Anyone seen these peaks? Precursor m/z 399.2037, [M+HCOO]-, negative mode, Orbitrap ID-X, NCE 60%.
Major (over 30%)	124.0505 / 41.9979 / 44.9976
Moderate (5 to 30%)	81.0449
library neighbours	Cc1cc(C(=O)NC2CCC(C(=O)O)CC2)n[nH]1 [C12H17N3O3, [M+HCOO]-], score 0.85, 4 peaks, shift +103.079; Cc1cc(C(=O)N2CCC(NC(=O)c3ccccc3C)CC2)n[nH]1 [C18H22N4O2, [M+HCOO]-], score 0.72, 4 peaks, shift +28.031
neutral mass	354.2056
candidate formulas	C20H26N4O2 (-0.2 ppm), C11H28FN8O2P (-0.5 ppm), C12H28ClFN8O (-1.0 ppm), C12H30N6O4S (+1.6 ppm), C17H35FO2S2 (-2.1 ppm); 19 CHNOPSFCl formulas within 5 ppm
formula	C20H26N4O2
precursor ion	C21H27N4O4-
fragments	41.9979 CNO-
groups	amide; alcohol; tertiary amine; benzene ring; piperidine; pyrrolidine; pyrazole
smiles	OC1(c2ccccc2)CCN(C(=O)c2cc(C)[nH]n2)CC1N1CCCC1
name	1-(3-METHYL-1H-PYRAZOLE-5-CARBONYL)-4-PHENYL-3-(PYRROLIDIN-1-YL)PIPERIDIN-4-OL
